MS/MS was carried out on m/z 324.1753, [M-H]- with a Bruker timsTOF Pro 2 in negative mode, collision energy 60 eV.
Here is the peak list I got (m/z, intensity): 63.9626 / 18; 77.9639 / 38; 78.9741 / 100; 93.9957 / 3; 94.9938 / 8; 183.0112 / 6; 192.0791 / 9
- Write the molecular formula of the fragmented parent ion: C16H26N3O2S-
- Interpreted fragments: 94.9938 H3N2O2S-; 78.9741 HNO2S-; 77.9639 NO2S-; 63.9626 O2S-
- Formula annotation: C16H27N3O2S
- Identify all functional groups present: tertiary amine, sulfonamide, benzene ring, piperidine
- What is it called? N-({1-[(2,4,6-trimethylphenyl)methyl]piperidin-3-yl}methyl)aminosulfonamide
- Elucidated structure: C1CCC(CNS(N)(=O)=O)CN1Cc1c(C)cc(C)cc1C
